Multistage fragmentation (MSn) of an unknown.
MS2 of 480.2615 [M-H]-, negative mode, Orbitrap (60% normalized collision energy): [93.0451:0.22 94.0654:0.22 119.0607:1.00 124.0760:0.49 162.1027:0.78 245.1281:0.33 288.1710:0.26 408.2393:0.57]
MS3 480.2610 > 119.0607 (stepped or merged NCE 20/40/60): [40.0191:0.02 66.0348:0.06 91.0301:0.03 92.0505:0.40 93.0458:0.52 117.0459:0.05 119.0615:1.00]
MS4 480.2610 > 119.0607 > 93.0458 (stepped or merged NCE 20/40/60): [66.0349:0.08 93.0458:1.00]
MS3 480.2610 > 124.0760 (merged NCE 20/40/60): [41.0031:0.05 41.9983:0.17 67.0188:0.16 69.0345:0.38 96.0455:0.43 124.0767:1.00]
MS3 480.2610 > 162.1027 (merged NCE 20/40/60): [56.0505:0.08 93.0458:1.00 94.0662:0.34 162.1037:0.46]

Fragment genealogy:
C26H34N5O4- -(C19H27N3O4)-> C7H7N2- -(C2H2)-> C5H5N2-
C26H34N5O4- -(C19H24N4O3)-> C7H10NO-
C26H34N5O4- -(C17H22N2O4)-> C9H12N3-
Proposed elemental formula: C26H35N5O4. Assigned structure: CCOC(=O)c1[nH]c(C)c(C(=O)N2CCC(CC(=O)N3CCN(c4ccccn4)CC3)CC2)c1C.
